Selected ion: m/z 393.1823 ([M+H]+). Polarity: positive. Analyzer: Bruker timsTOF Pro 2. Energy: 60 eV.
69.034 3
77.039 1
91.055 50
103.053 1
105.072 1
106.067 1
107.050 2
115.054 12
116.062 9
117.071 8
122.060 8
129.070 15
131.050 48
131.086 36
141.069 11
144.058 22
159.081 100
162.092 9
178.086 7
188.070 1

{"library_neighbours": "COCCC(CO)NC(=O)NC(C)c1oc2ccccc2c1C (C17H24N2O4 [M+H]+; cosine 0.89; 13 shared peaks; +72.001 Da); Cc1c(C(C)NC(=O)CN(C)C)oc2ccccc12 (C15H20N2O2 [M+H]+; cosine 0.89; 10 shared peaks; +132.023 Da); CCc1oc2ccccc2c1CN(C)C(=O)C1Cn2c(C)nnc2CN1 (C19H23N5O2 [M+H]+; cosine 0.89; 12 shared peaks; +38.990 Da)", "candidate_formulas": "C23H24N2O4 (+3.6 ppm), C13H22F2N8O4 (+4.6 ppm), C13H25ClF4N6O (+9.1 ppm), C12H25F4N6O2P (+9.6 ppm); 109 CHNOPSFCl formulas within 10 ppm", "formula": "C23H24N2O4", "precursor_ion": "C23H25N2O4+", "fragments": "159.081 C11H11O+, 144.058 C10H8O+, 131.086 C10H11+, 131.050 C9H7O+, 91.055 C7H7+", "smiles": "Cc1c(C(C)NC(=O)COc2ccc(N3CCCC3=O)cc2)oc2ccccc12"}
